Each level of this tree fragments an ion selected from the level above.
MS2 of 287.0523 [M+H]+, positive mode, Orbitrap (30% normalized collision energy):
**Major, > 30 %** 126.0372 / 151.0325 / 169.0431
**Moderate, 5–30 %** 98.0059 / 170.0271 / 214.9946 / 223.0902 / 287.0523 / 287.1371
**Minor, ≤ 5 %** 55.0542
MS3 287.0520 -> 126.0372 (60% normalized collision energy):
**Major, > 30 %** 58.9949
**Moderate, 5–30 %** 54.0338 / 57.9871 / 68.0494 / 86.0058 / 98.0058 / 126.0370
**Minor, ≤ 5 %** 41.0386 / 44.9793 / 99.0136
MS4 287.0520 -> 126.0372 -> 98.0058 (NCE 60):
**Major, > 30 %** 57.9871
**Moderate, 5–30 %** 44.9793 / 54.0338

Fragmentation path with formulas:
C11H15N2O3S2+ -(C5H7NO3S)-> C6H8NS+ -(C2H4)-> C4H4NS+
- Anyone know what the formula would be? C11H14N2O3S2
- Identify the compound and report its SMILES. O=C(NS(=O)(=O)C1CCC1)c1cnc(C2CC2)s1
